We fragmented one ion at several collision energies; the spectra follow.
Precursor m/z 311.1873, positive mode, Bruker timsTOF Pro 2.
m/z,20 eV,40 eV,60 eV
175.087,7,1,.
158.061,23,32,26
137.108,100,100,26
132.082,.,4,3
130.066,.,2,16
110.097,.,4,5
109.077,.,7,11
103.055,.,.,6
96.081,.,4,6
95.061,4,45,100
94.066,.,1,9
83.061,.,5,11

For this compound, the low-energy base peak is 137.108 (C8H13N2+) and the high-energy base peak is 95.061 (C5H7N2+).
Adduct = [M+H]+
Formula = C18H22N4O
Smiles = CC(C)C(NC(=O)c1cn(C)c2ccccc12)c1cnn(C)c1
